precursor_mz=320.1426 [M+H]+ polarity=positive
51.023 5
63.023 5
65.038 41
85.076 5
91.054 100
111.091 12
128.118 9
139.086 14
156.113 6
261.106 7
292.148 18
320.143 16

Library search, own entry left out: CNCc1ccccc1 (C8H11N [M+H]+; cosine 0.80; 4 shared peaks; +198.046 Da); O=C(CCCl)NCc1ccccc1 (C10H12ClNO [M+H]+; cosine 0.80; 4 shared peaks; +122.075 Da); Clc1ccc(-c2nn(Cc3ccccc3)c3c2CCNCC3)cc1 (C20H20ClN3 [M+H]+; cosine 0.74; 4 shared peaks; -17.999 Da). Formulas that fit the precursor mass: C16H21N3O2S (-0.4 ppm), C14H15F2N7 (-1.2 ppm), C13H19F2N3O4 (+3.0 ppm); 23 CHNOPSFCl formulas within 5 ppm. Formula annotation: C16H21N3O2S. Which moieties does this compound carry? amide; lactam; tertiary amine; thioether; benzene ring; piperazine. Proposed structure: O=C1CN(C2CN(C(=O)CSCc3ccccc3)C2)CCN1. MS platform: Orbitrap ID-X, MSn scans merged into one pseudo-MS2. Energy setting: stepped or merged NCE 20/30/40/60.
